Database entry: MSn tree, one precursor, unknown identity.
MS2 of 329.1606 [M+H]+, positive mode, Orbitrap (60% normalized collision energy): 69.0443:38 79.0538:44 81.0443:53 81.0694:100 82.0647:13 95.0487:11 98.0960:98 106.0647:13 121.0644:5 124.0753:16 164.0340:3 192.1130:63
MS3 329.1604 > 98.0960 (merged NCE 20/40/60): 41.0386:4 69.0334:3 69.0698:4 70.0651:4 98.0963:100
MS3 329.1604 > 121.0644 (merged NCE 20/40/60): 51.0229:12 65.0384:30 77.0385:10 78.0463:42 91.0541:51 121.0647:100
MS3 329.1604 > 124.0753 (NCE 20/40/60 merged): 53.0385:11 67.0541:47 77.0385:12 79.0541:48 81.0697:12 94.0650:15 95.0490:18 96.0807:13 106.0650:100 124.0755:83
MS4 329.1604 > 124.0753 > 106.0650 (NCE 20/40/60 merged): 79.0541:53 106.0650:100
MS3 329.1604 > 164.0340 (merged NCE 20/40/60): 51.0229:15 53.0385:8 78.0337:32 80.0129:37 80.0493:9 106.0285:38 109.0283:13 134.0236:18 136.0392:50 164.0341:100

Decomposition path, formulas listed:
C17H21N4O3+ -(C11H9N3O3)-> C6H12N+
C17H21N4O3+ -(C10H11N3O2)-> C7H10NO+ -(H2O)-> C7H8N+
C17H21N4O3+ -(C9H15N3)-> C8H6NO3+
FORMULA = C17H20N4O3
SMILES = O=C(Nc1ccc2c(c1)OCO2)N1CCC(Cn2cccn2)CC1
